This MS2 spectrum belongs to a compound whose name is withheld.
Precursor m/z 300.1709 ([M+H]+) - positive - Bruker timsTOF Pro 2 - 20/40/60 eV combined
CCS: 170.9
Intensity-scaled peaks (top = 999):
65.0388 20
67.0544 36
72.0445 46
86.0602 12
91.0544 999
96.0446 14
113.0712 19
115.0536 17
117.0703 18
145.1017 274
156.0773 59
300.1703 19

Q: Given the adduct [M+H]+, what is the neutral mass? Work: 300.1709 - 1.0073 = 299.1636 Da.
Mass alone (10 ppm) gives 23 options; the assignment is C17H21N3O2, error +0.8 ppm, RDBE 9.
Product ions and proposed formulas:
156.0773 C6H10N3O2+, loss of C11H12
145.1017 C11H13+, loss of C6H9N3O2
91.0544 C7H7+, loss of C10H15N3O2; benzyl/tropylium
67.0544 C5H7+, loss of C12H15N3O2
Which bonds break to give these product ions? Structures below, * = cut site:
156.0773 *NC(=O)Nc1c(C)noc1C
145.1017 *C(c1ccccc1)C1CCC1
91.0544 *C(*)c1ccccc1
67.0544 *C(*)C1CCC1
This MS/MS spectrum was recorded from Cc1noc(C)c1NC(=O)NC(c1ccccc1)C1CCC1, which has the formula C17H21N3O2.
